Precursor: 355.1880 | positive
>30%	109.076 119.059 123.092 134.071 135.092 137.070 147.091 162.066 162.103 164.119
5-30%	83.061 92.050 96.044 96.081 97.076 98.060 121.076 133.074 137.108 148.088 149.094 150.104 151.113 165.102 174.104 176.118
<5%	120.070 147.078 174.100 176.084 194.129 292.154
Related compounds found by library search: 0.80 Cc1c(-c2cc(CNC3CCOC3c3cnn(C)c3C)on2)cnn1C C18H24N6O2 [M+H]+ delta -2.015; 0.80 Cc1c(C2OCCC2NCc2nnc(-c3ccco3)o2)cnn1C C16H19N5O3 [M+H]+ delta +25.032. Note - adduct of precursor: [M+H]+. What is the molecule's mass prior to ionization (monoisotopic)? 354.1804. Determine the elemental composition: C18H22N6O2. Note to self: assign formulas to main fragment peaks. 164.119 C9H14N3+; 162.066 C8H8N3O+; 135.092 C8H11N2+; 123.092 C7H11N2+; 109.076 C6H9N2+. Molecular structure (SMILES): Cc1ccnc(-c2noc(CNC3CCOC3c3cnn(C)c3C)n2)c1. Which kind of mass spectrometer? Bruker timsTOF Pro 2. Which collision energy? 40 eV. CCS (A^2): 176.3.
